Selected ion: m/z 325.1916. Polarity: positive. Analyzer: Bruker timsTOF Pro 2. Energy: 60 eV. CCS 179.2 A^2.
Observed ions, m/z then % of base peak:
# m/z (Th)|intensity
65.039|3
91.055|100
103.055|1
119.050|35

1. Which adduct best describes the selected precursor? [M+H]+
2. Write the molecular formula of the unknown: C20H24N2O2
3. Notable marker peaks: 91.055 = benzyl/tropylium
4. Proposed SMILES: c1(C(=O)NCC(=O)NC(C)CCc2ccccc2)cccc(C)c1
